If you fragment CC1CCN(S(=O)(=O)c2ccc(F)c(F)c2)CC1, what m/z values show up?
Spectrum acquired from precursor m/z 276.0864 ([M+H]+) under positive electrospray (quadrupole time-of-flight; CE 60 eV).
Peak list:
98.097 = 100 <C6H12N+>
84.082 = 33 <C5H10N+>
113.021 = 21 <C6H3F2+>
141.027 = 5
